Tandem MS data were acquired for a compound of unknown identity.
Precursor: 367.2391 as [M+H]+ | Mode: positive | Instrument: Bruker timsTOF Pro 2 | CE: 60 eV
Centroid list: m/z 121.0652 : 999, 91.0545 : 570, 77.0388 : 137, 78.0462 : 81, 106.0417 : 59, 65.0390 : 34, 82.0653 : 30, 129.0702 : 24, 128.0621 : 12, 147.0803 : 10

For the [M+H]+ case the neutral comes to 367.2391 - 1.0073 = 366.2318 Da.
Taking C23H30N2O2 from the 31 candidates at 10 ppm (+3.0 ppm error, RDBE 10).
Product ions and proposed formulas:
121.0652 C8H9O+, loss of C15H22N2O
106.0417 C7H6O+, loss of C16H25N2O
91.0545 C7H7+, loss of C16H24N2O2; benzyl/tropylium
78.0462 C6H6+, loss of C17H25N2O2
77.0388 C6H5+, loss of C17H26N2O2; phenyl
65.0390 C5H5+, loss of C18H26N2O2
Pieces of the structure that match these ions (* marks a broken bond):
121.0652 *Cc1cccc(OC)c1
106.0417 *c1cccc(OC)c1
91.0545 *Cc1ccccc1
78.0462 *c1ccccc1
The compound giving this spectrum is N-{1-[(3-methoxyphenyl)methyl]piperidin-4-yl}-4-phenylbutanamide, C23H30N2O2, SMILES COc1cccc(CN2CCC(NC(=O)CCCc3ccccc3)CC2)c1.
Exact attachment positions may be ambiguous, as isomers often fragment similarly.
